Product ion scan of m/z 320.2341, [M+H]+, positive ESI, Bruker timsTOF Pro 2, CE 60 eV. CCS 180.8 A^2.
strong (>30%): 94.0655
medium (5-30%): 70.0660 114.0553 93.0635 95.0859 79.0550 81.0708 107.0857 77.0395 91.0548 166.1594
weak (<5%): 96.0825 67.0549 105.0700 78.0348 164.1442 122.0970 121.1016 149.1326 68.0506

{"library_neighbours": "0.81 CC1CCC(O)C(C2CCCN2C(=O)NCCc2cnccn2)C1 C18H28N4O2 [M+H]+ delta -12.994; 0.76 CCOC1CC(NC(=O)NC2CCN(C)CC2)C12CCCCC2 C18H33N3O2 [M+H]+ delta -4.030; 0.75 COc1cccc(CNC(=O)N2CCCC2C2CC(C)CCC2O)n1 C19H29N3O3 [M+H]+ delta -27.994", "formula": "C18H29N3O2", "fragments": "95.0859 C7H11+, 94.0655 C6H8N+, 70.0660 C4H8N+", "diagnostic_ions": "70.0660 = pyrrolinium (proline/pyrrolidine immonium)", "rdbe": "6", "groups": "alcohol; urea; pyrrolidine", "smiles": "C1(C2CCCN2C(=O)NCc2cccn2C)CC(C)CCC1O"}
